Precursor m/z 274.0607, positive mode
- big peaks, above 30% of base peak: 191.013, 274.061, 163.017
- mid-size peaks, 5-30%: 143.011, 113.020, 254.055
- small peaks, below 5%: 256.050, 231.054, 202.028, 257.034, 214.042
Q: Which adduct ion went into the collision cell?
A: [M+H]+
Q: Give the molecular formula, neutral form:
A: C11H7F4N3O
Q: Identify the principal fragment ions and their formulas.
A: 254.055 C11H7F3N3O+, 191.013 C8H3F4O+, 163.017 C7H3F4+
Q: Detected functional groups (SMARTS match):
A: amide; benzene ring; pyrazole; trifluoromethyl; aryl fluoride
Q: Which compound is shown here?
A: 2-fluoro-N-(1H-pyrazol-4-yl)-3-(trifluoromethyl)benzamide
Q: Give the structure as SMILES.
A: O=C(Nc1cn[nH]c1)c1cccc(C(F)(F)F)c1F
Q: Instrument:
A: Bruker timsTOF Pro 2
Q: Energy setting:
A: 20/40/60 eV combined
